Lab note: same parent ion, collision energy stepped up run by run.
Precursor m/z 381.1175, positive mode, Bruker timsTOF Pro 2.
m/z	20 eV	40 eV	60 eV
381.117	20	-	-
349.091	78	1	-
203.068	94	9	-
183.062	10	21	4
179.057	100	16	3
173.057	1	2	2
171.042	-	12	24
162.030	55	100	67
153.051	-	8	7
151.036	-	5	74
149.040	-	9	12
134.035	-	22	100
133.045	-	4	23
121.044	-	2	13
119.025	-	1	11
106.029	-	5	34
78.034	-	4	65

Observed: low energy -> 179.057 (C7H7N4O2+) base peak; high energy -> 134.035 (C6H4N3O+) base peak.
1. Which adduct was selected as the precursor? [M+H]+
2. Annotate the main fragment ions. 349.091 C16H12F3N4O2+, 203.068 C10H10F3O+, 183.062 C10H9F2O+, 179.057 C7H7N4O2+, 171.042 C9H6F3+, 162.030 C7H4N3O2+, 151.036 C9H5F2+, 134.035 C6H4N3O+
3. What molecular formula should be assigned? C17H15F3N4O3
4. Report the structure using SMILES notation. COCC(NC(=O)c1ccc2n[nH]c(=O)n2c1)c1cccc(C(F)(F)F)c1
